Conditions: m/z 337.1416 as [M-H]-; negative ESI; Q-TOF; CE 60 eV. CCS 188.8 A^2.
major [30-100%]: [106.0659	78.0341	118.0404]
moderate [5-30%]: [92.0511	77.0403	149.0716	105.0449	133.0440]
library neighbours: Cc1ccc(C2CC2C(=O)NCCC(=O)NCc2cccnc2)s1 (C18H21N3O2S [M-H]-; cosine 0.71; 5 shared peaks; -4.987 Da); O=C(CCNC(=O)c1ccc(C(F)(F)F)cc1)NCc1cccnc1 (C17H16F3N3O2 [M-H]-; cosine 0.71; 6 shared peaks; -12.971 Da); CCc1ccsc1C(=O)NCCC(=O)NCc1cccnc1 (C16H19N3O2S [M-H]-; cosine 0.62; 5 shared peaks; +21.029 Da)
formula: C17H18N6O2
precursor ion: C17H17N6O2-
fragments: 149.0716 C8H9N2O-, 118.0404 C6H4N3-, 105.0449 C6H5N2-, 92.0511 C6H6N-, 78.0341 C5H4N-, 77.0403 C6H5-
smiles: O=C(CCNC(=O)Cn1nnc2ccccc21)NCc1cccnc1
